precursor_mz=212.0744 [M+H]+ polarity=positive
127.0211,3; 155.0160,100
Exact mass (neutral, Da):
211.0667
Formula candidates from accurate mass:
C8H7F2N5 (+0.8 ppm), C10H13NO2S (+2.0 ppm), C7H14FNO3S (-3.4 ppm); 4 CHNOPSFCl formulas within 5 ppm
Assigned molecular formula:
C10H13NO2S
What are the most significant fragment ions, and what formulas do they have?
155.0160 C7H7O2S+; 127.0211 C6H7OS+
From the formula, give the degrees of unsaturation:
5
Structure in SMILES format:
CC(C)N1Cc2cc(C(=O)O)sc2C1
Which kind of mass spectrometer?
Orbitrap ID-X
Collision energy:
NCE 30
